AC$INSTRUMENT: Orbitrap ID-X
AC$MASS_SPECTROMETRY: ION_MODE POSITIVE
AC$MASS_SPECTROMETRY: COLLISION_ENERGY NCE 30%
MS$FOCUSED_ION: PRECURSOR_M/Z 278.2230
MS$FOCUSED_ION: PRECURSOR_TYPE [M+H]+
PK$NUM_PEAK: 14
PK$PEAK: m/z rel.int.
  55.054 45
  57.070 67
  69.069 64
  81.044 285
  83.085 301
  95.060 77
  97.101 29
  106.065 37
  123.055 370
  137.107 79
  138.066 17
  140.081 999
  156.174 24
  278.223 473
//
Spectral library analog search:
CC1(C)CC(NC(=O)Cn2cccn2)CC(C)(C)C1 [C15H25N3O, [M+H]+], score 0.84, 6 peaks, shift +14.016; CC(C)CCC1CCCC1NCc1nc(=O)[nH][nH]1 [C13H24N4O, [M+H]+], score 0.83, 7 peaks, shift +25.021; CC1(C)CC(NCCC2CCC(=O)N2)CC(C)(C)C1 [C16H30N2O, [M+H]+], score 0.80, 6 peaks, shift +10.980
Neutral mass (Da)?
277.2154
Molecular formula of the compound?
C16H27N3O
What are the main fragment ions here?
140.081 C6H10N3O+, 123.055 C6H7N2O+, 95.060 C5H7N2+, 83.085 C6H11+, 81.044 C4H5N2+
Annotation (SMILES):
C(Cc1cn[nH]c1)C(=O)NC1CC(C)(C)CC(C)(C)C1
Which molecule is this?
3-(1H-PYRAZOL-4-YL)-N-(3,3,5,5-TETRAMETHYLCYCLOHEXYL)PROPANAMIDE
